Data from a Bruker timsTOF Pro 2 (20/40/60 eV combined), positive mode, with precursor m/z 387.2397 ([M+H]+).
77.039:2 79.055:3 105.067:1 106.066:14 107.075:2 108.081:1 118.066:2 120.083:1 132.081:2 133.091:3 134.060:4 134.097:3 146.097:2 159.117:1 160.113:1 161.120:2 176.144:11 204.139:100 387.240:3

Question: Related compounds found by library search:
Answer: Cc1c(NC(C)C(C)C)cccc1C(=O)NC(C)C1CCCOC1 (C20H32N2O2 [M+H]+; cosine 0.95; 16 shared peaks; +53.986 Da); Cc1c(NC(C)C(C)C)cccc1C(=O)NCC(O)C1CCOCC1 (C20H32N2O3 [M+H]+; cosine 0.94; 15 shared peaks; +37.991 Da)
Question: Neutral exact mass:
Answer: 386.2318
Question: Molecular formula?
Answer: C21H30N4O3
Question: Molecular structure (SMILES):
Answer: COC1CC(c2nnc(C)o2)N(C(=O)c2cccc(NC(C)C(C)C)c2C)C1
